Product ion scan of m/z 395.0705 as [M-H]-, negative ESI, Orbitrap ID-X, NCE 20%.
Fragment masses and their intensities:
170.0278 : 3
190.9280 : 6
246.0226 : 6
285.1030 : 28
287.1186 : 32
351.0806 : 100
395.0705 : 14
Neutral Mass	396.0780
Precursor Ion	C20H15N2O5S-
Fragments	351.0806 C19H15N2O3S-; 246.0226 C12H8NO3S-
Neutral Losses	CO2 (carbon dioxide) to 351.0806
Formula	C20H16N2O5S
Rdbe	14
Groups	carboxylic acid, lactam, aniline nitrogen, sulfonamide, benzene ring
Smiles	C(=O)(O)c1ccccc1N(C)S(=O)(=O)c1ccc2c3c(cccc13)C(=O)N2C
